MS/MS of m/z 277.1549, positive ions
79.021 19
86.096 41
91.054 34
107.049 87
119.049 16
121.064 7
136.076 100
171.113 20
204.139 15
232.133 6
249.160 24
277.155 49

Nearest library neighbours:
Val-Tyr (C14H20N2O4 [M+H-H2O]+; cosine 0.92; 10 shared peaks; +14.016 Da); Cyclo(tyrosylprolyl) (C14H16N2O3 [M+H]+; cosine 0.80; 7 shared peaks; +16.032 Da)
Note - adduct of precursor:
[M+H]+
Which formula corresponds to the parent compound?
C15H20N2O3
Can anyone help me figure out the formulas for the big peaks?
249.160 C14H21N2O2+; 136.076 C8H10NO+; 107.049 C7H7O+; 91.054 C7H7+; 86.096 C5H12N+
Can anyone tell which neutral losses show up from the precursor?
CO (carbon monoxide) to 249.160
What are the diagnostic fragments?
136.076 = tyrosine immonium, 107.049 = hydroxybenzyl, 91.054 = benzyl/tropylium, 86.096 = leucine/isoleucine immonium
Contained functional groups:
lactam; phenol; benzene ring; piperazine
SMILES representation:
CC(C)CC1NC(=O)C(Cc2ccc(O)cc2)NC1=O
Name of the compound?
cyclo(L-Tyr-L-Leu)
Which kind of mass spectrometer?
Orbitrap ID-X
Which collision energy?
NCE 20/30/60 merged
